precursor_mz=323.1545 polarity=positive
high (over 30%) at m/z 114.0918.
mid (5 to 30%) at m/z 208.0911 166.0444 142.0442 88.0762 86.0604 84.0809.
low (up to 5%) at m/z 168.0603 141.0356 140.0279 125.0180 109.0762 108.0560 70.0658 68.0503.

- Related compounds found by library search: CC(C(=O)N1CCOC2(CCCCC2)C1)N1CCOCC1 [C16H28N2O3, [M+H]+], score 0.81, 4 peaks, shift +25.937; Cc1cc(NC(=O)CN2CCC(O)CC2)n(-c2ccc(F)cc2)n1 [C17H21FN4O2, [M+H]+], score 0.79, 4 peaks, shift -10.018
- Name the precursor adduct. [M+H]+
- What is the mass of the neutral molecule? 322.1463
- Candidate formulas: C9H21F3N4O5 (+2.5 ppm), C15H22N4O2S (+2.7 ppm), C14H24ClF5 (-4.5 ppm), C22H23Cl (-5.0 ppm), C12H26N4O2S2 (-7.7 ppm); 39 CHNOPSFCl formulas within 10 ppm
- Composition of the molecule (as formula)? C15H22N4O2S
- SMILES: C1CC1n1c(SC(C)C(=O)N2CCOCC2)nnc1C1CC1
- Instrument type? Bruker timsTOF Pro 2
- Collision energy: 60 eV
- CCS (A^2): 175.5
